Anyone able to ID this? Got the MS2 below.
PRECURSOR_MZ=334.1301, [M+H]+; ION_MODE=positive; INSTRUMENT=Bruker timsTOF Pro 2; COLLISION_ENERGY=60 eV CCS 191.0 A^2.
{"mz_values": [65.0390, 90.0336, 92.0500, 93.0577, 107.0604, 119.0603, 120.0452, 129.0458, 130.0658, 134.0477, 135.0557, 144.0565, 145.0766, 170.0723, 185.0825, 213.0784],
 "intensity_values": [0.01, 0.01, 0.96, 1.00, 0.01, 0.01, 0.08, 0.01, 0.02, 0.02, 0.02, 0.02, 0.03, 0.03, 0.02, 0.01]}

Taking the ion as [M+H]+, the neutral mass is 334.1301 - 1.0073 = 333.1228 Da.
Mass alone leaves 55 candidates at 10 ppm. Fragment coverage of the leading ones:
C18H15N5O2 +0.7 ppm, 100%
C15H16FN5O3 -2.7 ppm, 100%
C13H16ClN9 +3.3 ppm, 100%
C16H20N3O3P -4.2 ppm, 100%
Both C18H15N5O2 and C13H16ClN9 annotate the same product ions, yet the formula is C18H15N5O2 (+0.7 ppm, RDBE 14).
Subformula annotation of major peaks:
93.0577 C6H7N+, loss of C12H9N4O2
92.0500 C6H6N+, loss of C12H10N4O2
Parts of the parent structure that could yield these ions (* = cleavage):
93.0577 *c1ccncc1C
92.0500 *c1ccncc1C
Candidate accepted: o1nc(-c2cccc(-n3c(C)c[nH]c3=O)c2)nc1-c1ccncc1C, C18H15N5O2.
